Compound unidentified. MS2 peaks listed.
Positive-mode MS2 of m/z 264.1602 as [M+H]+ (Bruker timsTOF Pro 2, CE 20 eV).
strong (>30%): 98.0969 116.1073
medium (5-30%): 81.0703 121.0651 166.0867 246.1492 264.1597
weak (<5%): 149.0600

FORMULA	C15H21NO3
NAME	2-(3-hydroxy-4-methylphenyl)-N-[(1R,2R)-2-hydroxycyclohexyl]acetamide
SMILES	Cc1ccc(CC(=O)NC2CCCCC2O)cc1O
